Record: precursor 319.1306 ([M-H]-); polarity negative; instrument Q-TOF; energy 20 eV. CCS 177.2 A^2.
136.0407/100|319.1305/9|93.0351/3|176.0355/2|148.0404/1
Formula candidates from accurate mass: C9H17F5N6O (-1.6 ppm), C16H20N2O5 (+2.0 ppm), C15H25ClO5 (-3.7 ppm), C12H24F3O4P (+4.5 ppm), C16H21ClN4O (-7.8 ppm); 45 CHNOPSFCl formulas within 10 ppm. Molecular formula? C16H20N2O5. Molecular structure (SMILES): C(=O)(O)C1C(C)CCCN1C(=O)COc1ccc(C(N)=O)cc1.
